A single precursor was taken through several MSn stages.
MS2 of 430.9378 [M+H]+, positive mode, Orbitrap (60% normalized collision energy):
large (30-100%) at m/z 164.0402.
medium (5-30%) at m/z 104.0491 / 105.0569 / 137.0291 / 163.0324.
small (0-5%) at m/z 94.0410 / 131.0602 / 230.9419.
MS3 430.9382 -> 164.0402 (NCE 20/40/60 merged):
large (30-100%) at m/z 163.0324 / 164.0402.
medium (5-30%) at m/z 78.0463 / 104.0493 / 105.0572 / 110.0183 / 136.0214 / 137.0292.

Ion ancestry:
C14H12IN2O2S2+ -(C6H4IO2S)-> C8H8N2S+
Which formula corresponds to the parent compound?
C14H11IN2O2S2
SMILES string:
Cc1cccc2sc(NS(=O)(=O)c3ccc(I)cc3)nc12
